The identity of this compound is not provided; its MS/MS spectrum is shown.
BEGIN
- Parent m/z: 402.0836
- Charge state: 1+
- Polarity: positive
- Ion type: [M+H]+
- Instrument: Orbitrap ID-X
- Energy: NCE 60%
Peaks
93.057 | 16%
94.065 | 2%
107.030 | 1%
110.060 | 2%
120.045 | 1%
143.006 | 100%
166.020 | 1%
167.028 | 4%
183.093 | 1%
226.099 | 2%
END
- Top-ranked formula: C20H17ClFN3OS
- Any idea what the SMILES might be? O=c1nc(SCc2c(F)cccc2Cl)c2c(n1Cc1ccccn1)CCC2
